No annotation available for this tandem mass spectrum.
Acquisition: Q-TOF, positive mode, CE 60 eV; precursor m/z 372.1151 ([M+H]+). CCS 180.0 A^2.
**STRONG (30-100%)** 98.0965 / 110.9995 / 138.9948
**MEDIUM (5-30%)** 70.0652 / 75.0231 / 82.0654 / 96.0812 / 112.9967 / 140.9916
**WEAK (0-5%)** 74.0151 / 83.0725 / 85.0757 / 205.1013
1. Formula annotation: C16H22ClN3O3S
2. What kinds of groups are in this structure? amide, tertiary amine, sulfonamide, benzene ring, piperidine, aryl chloride
3. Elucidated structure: c1(Cl)cccc(C(=O)N2CC(S(=O)(=O)NC3CCN(C)CC3)C2)c1
